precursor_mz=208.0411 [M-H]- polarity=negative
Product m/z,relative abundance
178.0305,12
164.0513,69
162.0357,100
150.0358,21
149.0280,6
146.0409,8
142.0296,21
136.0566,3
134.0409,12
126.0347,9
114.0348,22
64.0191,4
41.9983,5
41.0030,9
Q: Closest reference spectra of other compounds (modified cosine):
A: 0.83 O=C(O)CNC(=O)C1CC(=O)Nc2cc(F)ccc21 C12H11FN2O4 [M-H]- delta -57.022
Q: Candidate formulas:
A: C6H7N7S (+0.1 ppm), C7H13Cl2N3 (-1.3 ppm), C5H9ClFN5O (+2.0 ppm), C10H8FNO3 (-2.1 ppm), C13H7NO2 (+3.3 ppm); 6 CHNOPSFCl formulas within 5 ppm
Q: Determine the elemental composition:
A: C10H8FNO3
Q: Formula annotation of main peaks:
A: 178.0305 C9H5FNO2-, 164.0513 C9H7FNO-, 162.0357 C9H5FNO-, 150.0358 C8H5FNO-, 142.0296 C9H4NO-, 134.0409 C8H5FN-, 126.0347 C9H4N-, 114.0348 C8H4N-
Q: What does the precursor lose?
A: CH2O (formaldehyde) to 178.0305, CO2 (carbon dioxide) to 164.0513, CH2O2 (formic acid (or H2O + CO)) to 162.0357
Q: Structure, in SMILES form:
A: c1cc2c(cc1F)NC(=O)CC2C(=O)O
Q: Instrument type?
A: Orbitrap ID-X, MSn scans merged into one pseudo-MS2
Q: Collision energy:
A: NCE 15/20/40/60 merged
